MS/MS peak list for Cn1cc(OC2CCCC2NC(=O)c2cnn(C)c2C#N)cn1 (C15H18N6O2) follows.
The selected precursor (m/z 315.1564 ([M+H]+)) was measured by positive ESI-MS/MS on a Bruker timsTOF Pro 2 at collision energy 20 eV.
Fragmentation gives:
TALL	315.157 [C15H19N6O2+]; 217.109 [C11H13N4O+]; 134.036 [C6H4N3O+]
MEDIUM	151.062 [C6H7N4O+]; 99.056 [C4H7N2O+]
SHORT	165.103 [C9H13N2O+]
Collision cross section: 170.8
